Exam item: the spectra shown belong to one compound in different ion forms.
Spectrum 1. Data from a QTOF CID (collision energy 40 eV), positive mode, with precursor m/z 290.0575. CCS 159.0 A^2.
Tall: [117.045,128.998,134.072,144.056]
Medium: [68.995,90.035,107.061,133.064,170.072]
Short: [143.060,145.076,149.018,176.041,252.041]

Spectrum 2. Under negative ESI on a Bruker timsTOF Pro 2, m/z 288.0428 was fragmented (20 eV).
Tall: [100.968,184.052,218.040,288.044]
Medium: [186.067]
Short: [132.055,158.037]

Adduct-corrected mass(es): 289.0502 from 290.0575 as [M+H]+; 289.0501 from 288.0428 as [M-H]-.
Formula: C11H10F3N3OS
Fragments: from the [M-H]- precursor, 218.040 C10H8N3OS-; 186.067 C10H8N3O-; 100.968 CF3S-
Smiles: CC(SC(F)(F)F)C(=O)Nc1cccc2cn[nH]c12
Name: N-(1H-indazol-7-yl)-2-[(trifluoromethyl)sulfanyl]propanamide
